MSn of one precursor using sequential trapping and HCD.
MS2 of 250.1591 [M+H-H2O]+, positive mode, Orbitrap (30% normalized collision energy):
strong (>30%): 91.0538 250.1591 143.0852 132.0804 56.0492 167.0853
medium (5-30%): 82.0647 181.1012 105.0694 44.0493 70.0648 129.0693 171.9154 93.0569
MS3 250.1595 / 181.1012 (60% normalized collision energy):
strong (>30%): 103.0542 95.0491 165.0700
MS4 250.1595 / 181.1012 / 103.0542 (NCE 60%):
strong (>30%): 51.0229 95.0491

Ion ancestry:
C18H20N+, minus C4H7N gives C14H13+, minus C6H6 gives C8H7+
formula	C18H21NO
smiles	OC(c1ccccc1)(c1ccccc1)C1CCNCC1
name	Azacyclonol
